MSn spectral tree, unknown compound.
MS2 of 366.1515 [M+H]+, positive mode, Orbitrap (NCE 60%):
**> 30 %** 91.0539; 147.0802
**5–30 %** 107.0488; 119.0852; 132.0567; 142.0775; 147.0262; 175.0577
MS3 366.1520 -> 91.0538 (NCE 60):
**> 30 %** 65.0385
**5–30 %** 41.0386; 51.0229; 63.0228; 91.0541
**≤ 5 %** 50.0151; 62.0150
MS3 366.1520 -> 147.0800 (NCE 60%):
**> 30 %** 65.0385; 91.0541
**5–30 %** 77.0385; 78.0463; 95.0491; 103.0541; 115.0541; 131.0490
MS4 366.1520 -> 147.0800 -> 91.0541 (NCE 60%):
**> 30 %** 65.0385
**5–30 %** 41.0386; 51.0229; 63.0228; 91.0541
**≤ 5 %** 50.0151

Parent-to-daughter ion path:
C22H24NO2S+ -(C15H17NO2S)-> C7H7+
C22H24NO2S+ -(C12H13NOS)-> C10H11O+ -(C3H4O)-> C7H7+
Q: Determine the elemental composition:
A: C22H23NO2S
Q: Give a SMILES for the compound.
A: COc1ccccc1C1(C(=O)NC(C)Cc2csc3ccccc23)CC1
Q: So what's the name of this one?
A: N-[1-(1-Benzothiophen-3-yl)propan-2-yl]-1-(2-methoxyphenyl)cyclopropane-1-carboxamide
